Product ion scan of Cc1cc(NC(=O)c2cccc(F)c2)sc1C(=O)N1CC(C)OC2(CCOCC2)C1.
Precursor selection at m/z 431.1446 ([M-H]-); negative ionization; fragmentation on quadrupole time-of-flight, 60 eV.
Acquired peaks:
strong (>30%): 110.0070 111.0145 138.0023 200.0746 232.0236 234.0395 308.1198 431.1435
medium (5-30%): 75.0240 80.0506 82.9964 95.0305 106.0298 136.9940 139.0101 154.9971 162.0367 216.0287 233.0316 268.1009
